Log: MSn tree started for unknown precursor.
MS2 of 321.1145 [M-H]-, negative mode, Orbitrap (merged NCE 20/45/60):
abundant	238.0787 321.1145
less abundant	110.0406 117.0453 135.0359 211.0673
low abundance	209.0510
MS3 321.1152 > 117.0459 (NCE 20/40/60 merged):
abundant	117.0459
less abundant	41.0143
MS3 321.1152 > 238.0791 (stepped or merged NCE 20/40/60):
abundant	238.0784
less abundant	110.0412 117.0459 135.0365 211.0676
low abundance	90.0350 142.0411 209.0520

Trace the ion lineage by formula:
C18H14FN4O- -(C4H5NO)-> C14H9FN3-
{"formula": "C18H15FN4O", "smiles": "O=C(NC1CC1)c1nc(Nc2ccc(F)cc2)c2ccccc2n1"}
